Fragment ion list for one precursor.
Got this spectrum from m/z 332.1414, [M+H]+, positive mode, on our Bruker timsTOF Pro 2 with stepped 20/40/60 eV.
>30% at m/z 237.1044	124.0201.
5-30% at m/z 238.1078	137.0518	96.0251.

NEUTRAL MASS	331.1332
PRECURSOR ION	C17H19FN3O3+
FRAGMENTS	237.1044 C12H14FN2O2+; 137.0518 C7H6FN2+; 124.0201 C6H3FNO+; 96.0251 C5H3FN+
FORMULA	C17H18FN3O3
RDBE	10
GROUPS	amide, methoxy, pyridine, pyrrolidine, aryl fluoride
SMILES	COC1CC(COc2cccnc2)N(C(=O)c2ccncc2F)C1
